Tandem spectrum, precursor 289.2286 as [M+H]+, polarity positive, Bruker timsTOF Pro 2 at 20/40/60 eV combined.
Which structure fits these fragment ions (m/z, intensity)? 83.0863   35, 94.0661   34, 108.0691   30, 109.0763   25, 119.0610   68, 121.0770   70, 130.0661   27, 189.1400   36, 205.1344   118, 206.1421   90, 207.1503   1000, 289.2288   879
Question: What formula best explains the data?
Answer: C18H28N2O
Question: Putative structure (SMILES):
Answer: CC(Nc1ccccc1N1CCC(CO)CC1)C1CCC1
